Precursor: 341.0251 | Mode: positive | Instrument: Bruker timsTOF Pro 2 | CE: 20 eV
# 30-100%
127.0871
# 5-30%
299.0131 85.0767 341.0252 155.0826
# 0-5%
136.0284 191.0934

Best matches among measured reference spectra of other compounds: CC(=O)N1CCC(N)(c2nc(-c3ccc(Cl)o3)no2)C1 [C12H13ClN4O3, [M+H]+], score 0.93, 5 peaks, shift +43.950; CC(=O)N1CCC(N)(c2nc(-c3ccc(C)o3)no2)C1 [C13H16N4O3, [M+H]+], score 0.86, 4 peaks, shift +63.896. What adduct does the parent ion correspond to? [M+H]+. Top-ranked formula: C12H13BrN4O3. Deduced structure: CC(=O)N1CCC(N)(c2nc(-c3ccc(Br)o3)no2)C1.
